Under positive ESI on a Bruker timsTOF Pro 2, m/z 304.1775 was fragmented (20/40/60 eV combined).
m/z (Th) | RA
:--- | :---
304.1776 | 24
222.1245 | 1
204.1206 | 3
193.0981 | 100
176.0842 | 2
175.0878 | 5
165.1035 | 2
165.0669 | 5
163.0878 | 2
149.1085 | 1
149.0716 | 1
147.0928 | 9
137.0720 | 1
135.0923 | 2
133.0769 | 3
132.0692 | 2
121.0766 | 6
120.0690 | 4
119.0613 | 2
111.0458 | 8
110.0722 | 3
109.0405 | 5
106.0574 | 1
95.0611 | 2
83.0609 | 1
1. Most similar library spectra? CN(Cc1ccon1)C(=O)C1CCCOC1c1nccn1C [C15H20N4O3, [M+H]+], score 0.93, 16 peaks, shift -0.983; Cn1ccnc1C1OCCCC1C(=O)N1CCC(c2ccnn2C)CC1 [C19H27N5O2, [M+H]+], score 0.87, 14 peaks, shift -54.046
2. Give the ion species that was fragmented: [M+H]+
3. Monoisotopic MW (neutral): 303.1695
4. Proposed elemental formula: C15H21N5O2
5. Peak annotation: 193.0981 C10H13N2O2+; 165.0669 C8H9N2O2+; 147.0928 C9H11N2+; 121.0766 C7H9N2+; 111.0458 C6H7O2+
6. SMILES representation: CN(C(=O)C1CCCOC1c1nccn1C)c1ccn(C)n1
